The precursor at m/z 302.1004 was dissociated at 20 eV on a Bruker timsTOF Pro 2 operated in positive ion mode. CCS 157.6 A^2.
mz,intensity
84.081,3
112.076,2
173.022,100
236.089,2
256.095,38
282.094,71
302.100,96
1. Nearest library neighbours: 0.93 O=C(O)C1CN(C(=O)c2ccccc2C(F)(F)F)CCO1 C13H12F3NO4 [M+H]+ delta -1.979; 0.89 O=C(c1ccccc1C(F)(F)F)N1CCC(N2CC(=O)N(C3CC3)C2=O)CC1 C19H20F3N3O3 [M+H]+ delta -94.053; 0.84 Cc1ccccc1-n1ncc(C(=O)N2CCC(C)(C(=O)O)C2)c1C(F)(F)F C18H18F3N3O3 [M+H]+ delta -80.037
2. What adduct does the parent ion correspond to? [M+H]+
3. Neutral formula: C14H14F3NO3
4. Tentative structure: CC1(C(=O)O)CCN(C(=O)c2ccccc2C(F)(F)F)C1
